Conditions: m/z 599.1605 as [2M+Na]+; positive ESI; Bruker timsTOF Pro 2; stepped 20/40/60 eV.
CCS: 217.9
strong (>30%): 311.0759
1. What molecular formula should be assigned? C13H12N4O4
